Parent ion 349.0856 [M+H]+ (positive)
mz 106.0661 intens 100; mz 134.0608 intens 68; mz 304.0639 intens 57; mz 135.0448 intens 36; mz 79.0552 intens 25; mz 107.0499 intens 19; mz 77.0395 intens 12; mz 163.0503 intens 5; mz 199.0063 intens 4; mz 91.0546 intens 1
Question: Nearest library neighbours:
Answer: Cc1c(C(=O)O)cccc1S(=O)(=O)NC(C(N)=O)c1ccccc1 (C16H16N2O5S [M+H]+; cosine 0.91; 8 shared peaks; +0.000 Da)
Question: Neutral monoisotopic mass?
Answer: 348.0780
Question: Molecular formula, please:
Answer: C16H16N2O5S
Question: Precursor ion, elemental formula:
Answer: C16H17N2O5S+
Question: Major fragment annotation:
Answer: 304.0639 C15H14NO4S+, 199.0063 C8H7O4S+, 135.0448 C8H7O2+, 134.0608 C8H8NO+, 107.0499 C7H7O+, 106.0661 C7H8N+, 79.0552 C6H7+, 77.0395 C6H5+
Question: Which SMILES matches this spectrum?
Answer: Cc1cc(C(=O)O)ccc1S(=O)(=O)NC(C(N)=O)c1ccccc1
Question: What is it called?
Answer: 4-{[carbamoyl(phenyl)methyl]sulfamoyl}-3-methylbenzoic acid
Question: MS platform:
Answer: Bruker timsTOF Pro 2
Question: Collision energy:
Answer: stepped 20/40/60 eV
Question: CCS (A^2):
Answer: 181.7
